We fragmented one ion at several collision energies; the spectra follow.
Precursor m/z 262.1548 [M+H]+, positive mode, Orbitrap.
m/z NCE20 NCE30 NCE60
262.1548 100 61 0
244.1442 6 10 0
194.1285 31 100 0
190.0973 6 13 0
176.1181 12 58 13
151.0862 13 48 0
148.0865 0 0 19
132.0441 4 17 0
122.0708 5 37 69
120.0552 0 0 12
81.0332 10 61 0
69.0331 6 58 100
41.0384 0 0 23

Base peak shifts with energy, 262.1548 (C14H20N3O2+) first, then 69.0331 (C4H5O+) at the top of the ramp.
1. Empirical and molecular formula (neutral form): C14H19N3O2
2. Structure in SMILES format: O=C(Nc1cccnc1N1CCC(O)CC1)C1CC1
